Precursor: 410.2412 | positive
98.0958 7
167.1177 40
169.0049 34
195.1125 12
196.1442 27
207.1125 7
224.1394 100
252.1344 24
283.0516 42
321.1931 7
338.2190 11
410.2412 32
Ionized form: [M+H]+
Formulas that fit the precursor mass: C12H28F5N9O (+0.6 ppm), C18H36ClN3O5 (-1.0 ppm), C19H31F4N3O2 (-3.2 ppm), C19H31N5O5 (+3.4 ppm), C12H31F4N9S (-4.9 ppm); 27 CHNOPSFCl formulas within 5 ppm
Which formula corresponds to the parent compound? C19H31N5O5
Assigned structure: CCCN1CCC2(CC1)NC(=O)N(CC(=O)N1CCN(C(=O)OCC)CC1)C2=O
Which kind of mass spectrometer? Orbitrap ID-X
Which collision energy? NCE 45%
